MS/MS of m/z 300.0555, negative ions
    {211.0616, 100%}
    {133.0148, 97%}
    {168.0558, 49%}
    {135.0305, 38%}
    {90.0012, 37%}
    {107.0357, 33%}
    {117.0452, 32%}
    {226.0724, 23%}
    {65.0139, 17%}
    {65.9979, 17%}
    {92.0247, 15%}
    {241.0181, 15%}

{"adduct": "[M-H]-", "candidate_formulas": "C10H15ClF3N3S (+0.2 ppm), C13H11N5O2S (-1.9 ppm), C14H12N3O3P (+3.8 ppm); 22 CHNOPSFCl formulas within 5 ppm", "formula": "C13H11N5O2S", "fragments": "211.0616 C11H7N4O-; 135.0305 C5H3N4O-; 133.0148 C5HN4O-", "rdbe": "11", "groups": "amide; thioether; benzene ring; pyrazole; pyrimidine", "smiles": "NC(=O)CSc1nc2[nH]ncc2c(=O)n1-c1ccccc1", "instrument": "Orbitrap ID-X", "collision_energy": "NCE 60%"}
